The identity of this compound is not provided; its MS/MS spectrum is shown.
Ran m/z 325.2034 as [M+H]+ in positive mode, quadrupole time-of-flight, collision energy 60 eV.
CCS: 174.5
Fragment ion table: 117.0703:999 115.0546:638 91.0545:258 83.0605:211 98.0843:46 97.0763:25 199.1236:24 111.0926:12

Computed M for [M+H]+: 325.2034 - 1.0073 = 324.1961
Mass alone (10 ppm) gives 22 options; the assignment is C19H24N4O, error +3.4 ppm, RDBE 10.
Product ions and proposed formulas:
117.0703 C9H9+, loss of C10H16N4O
115.0546 C9H7+, loss of C10H18N4O
98.0843 C5H10N2+, loss of C14H15N2O
91.0545 C7H7+, loss of C12H18N4O
83.0605 C4H7N2+, loss of C15H18N2O
Spectrum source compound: CN1CCN(C(=O)C2(c3ccccc3)CC2)CC1c1nccn1C, C19H24N4O.
